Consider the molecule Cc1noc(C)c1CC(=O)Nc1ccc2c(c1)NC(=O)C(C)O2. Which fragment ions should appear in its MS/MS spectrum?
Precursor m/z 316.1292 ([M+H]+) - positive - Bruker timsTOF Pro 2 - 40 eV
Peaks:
177.067 999 <C9H9N2O2+>
110.060 487 <C6H8NO+>
149.072 367 <C8H9N2O+>
112.076 308 <C6H10NO+>
123.056 282 <C6H7N2O+>
70.065 212 <C4H8N+>
122.061 175 <C7H8NO+>
108.045 115 <C6H6NO+>
288.136 96 <C15H18N3O3+>
69.034 96
151.086 81 <C8H11N2O+>
162.056 75 <C9H8NO2+>
97.052 73 <C5H7NO+>
135.055 73 <C7H7N2O+>
121.076 73 <C7H9N2+>
189.065 67 <C10H9N2O2+>
Collision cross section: 185.1
